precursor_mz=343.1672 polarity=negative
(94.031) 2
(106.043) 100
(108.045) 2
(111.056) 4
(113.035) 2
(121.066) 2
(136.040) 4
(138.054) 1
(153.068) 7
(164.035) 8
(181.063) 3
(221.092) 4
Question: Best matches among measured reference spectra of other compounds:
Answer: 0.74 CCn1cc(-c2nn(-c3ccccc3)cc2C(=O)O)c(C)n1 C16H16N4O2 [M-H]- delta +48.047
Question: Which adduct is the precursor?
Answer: [M-H]-
Question: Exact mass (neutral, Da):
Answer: 344.1736
Question: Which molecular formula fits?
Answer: C19H24N2O4
Question: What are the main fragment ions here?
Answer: 221.092 C11H13N2O3-; 164.035 C8H6NO3-; 153.068 C7H9N2O2-; 136.040 C7H6NO2-; 106.043 C7H6O-
Question: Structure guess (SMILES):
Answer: O(C)c1ccccc1CC(C)(C)NC(=O)C(C)NC(=O)c1ccoc1
Question: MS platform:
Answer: Bruker timsTOF Pro 2
Question: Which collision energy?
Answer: 40 eV
Question: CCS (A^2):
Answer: 181.2
